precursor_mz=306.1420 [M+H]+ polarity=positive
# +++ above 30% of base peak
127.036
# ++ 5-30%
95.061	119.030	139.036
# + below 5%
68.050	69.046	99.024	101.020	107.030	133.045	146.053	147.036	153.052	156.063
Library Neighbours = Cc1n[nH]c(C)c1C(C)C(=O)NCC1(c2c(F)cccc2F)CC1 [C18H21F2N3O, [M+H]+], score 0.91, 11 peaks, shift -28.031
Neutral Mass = 305.1340
Formula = C16H17F2N3O
Groups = amide; benzene ring; pyrazole; aryl fluoride
Smiles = O=C(NCCc1cn[nH]c1)C1(c2c(F)cccc2F)CCC1
Instrument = Bruker timsTOF Pro 2
Collision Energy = 60 eV
Ccs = 167.5
